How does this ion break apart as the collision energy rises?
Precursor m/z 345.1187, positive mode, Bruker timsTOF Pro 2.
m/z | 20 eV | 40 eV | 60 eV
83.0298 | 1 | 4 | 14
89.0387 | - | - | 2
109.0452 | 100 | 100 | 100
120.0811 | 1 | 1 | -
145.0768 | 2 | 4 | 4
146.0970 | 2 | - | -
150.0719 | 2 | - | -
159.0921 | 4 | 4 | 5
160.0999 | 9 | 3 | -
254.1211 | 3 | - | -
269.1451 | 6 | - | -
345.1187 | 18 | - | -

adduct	[M+H]+
fragments	109.0452 C7H6F+
formula	C17H17FN4OS
name	1-(2,6-dimethylphenyl)-5-{[(4-fluorophenyl)methanesulfinyl]methyl}-1H-1,2,3,4-tetrazole
smiles	Cc1cccc(C)c1-n1nnnc1CS(=O)Cc1ccc(F)cc1
